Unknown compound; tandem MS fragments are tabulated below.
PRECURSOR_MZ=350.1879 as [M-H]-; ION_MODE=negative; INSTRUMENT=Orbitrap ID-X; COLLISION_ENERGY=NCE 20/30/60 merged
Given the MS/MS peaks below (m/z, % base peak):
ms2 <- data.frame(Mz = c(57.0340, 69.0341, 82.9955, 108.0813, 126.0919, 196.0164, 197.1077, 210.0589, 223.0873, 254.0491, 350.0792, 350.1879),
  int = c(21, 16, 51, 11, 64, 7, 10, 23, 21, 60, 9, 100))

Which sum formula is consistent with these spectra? C21H25N3O2. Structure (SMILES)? Cc1ccc(Cc2ccccn2)cc1NC(=O)N1CCOC2(CCC2)C1.
